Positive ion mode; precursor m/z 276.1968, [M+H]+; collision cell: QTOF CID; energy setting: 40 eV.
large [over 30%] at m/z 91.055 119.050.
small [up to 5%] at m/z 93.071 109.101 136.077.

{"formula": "C17H25NO2", "smiles": "C(COC)C1(CNC(=O)c2ccccc2C)CCCC1"}
